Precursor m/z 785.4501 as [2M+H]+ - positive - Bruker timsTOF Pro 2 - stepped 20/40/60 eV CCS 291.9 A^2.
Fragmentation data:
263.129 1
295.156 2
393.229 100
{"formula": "C23H28N4O2", "smiles": "c1ccc2ccccc2c1-c1nnc(N2CC(C)(OC)C2)n1CC1CCCCO1"}
